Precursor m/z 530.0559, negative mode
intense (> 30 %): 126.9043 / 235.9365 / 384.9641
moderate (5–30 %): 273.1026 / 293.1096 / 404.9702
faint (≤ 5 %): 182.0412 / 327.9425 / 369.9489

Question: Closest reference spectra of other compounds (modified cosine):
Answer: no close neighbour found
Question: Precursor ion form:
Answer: [M-H]-
Question: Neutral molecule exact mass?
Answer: 531.0631
Question: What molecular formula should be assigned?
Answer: C21H21F3IN3O2
Question: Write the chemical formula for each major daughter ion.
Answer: 327.9425 C12H5F2IN-
Question: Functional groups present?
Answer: amide, alcohol, secondary amine, aniline nitrogen, benzene ring, piperidine, aryl fluoride
Question: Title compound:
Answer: Cobimetinib
Question: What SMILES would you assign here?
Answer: O=C(c1ccc(F)c(F)c1Nc1ccc(I)cc1F)N1CC(O)(C2CCCCN2)C1
Question: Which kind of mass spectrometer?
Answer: Orbitrap ID-X
Question: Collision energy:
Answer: NCE 30%
